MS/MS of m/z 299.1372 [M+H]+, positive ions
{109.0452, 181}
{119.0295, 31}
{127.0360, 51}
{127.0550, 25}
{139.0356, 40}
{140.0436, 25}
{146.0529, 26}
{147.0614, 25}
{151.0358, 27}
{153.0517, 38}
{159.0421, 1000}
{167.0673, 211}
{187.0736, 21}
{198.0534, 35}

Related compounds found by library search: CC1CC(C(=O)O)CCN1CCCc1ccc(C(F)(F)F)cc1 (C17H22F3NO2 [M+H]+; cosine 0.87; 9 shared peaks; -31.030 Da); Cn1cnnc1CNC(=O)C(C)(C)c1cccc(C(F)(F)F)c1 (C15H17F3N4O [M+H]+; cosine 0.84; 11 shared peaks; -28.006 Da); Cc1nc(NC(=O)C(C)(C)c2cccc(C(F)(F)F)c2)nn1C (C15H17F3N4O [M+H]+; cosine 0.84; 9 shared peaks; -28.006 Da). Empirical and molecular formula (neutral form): C15H17F3N2O. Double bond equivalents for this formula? 7. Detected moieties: amide; nitrile; benzene ring; trifluoromethyl. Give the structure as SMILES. CC(CC#N)NC(=O)C(C)(C)c1cccc(C(F)(F)F)c1. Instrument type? Bruker timsTOF Pro 2. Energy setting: 60 eV. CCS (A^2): 167.8.
